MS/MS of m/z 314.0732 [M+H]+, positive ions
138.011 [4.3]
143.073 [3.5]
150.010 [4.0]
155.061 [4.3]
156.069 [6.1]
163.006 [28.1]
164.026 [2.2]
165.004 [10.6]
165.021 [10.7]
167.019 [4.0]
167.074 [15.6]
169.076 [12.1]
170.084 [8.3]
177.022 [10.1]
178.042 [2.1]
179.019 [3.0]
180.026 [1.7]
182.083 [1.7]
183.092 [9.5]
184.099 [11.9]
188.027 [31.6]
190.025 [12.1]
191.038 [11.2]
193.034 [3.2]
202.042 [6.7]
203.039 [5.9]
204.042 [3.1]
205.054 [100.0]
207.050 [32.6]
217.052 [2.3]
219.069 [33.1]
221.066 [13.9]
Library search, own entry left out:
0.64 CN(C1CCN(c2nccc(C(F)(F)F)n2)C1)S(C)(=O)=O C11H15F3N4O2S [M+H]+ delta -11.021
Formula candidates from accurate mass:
C13H16ClN3O2S (+2.4 ppm), C17H13FNO2P (-2.8 ppm), C18H13ClFNO (-3.3 ppm), C14H17ClNO3P (+7.9 ppm); 64 CHNOPSFCl formulas within 10 ppm
Formula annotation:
C13H16ClN3O2S
What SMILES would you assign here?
CNS(=O)(=O)CC1CCCN1c1ccc(Cl)cc1C#N
MS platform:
Bruker timsTOF Pro 2
Energy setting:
40 eV
CCS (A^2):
165.3
